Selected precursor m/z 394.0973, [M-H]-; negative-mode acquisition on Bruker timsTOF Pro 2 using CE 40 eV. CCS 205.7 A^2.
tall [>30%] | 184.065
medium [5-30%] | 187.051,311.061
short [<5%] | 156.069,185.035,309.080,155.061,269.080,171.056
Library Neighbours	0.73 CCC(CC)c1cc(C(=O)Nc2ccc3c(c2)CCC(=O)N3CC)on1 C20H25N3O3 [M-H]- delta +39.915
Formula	C21H18ClN3O3
Fragments	311.061 C17H12ClN2O2-, 187.051 C10H7N2O2-, 185.035 C10H5N2O2-
Smiles	C1CC(=O)N(Cc2ccc(Cl)cc2)c2ccc(NC(=O)c3cc(C)no3)cc21
